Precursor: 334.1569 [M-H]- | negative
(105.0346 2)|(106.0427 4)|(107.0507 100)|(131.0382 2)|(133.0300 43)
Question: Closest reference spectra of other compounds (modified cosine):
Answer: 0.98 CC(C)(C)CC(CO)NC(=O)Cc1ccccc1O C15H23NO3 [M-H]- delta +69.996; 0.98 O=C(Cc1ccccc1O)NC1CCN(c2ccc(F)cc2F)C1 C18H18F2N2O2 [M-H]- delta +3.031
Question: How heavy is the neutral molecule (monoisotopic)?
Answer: 335.1634
Question: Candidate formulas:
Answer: C9H24ClF2N7O2 (-1.9 ppm), C20H21N3O2 (+2.4 ppm), C10H22FN9OS (-3.1 ppm), C14H23F2N3O4 (-4.4 ppm), C14H26ClN3O4 (+8.9 ppm); 37 CHNOPSFCl formulas within 10 ppm
Question: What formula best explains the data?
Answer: C20H21N3O2
Question: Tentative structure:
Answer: Cc1cc(C)n(-c2ccccc2CNC(=O)Cc2ccccc2O)n1
Question: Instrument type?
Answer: Bruker timsTOF Pro 2
Question: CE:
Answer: 40 eV
Question: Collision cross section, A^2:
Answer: 182.8
